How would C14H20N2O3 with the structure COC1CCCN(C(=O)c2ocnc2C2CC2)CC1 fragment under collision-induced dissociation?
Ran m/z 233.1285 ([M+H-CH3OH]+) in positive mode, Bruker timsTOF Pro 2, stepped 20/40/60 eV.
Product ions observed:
[77.039,2%]
[79.054,7%]
[80.049,31%]
[81.034,5%]
[81.070,4%]
[96.081,3%]
[108.045,35%]
[136.040,100%]
[165.067,2%]
[179.083,7%]
[204.104,2%]
[233.129,71%]
CCS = 148.7
